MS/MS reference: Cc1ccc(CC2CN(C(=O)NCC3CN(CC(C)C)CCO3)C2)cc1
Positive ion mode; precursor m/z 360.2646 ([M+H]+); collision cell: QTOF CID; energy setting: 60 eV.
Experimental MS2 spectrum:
#mass/charge,intensity,annotation
145.1016,27,C11H13+
143.0844,48,C11H11+
130.0781,69,C10H10+
129.0701,40,C10H9+
128.0625,43,C10H8+
115.0549,31,C9H7+
105.0704,100,C8H9+
98.0609,56,C5H8NO+
Ion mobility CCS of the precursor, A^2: 199.7
